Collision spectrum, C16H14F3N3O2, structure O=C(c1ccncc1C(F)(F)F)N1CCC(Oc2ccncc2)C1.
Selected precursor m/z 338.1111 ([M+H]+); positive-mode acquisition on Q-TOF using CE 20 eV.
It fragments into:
[96.045,100]
[338.112,56] <C16H15F3N3O2+>
[243.074,32] <C11H10F3N2O+>
[174.016,29] <C7H3F3NO+>
